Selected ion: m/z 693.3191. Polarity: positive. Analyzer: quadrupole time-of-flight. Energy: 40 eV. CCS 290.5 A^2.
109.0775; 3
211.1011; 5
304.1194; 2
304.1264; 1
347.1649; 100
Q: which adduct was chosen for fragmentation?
[2M+H]+
Monoisotopic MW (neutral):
346.1560
Which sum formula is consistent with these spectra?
C18H23ClN4O
Q: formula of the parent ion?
C36H47Cl2N8O2+
Candidate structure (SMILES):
Cc1n[nH]c(C)c1CC(=O)N1CCN(c2cccc(Cl)c2C)CC1
